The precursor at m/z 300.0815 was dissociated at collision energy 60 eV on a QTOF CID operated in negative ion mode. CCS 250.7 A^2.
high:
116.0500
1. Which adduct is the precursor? [M-H]-
2. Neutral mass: 301.0885
3. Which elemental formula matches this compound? C15H15N3O2S
4. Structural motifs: methoxy, urea, benzene ring, pyrrolidine, thiazole
5. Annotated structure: COc1cnc(NC(=O)N2C3CCC2c2ccccc23)s1
